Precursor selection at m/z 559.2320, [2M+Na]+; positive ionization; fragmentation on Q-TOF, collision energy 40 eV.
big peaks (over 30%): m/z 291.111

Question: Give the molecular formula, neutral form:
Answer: C16H16N2O2
Question: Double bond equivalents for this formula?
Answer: 10
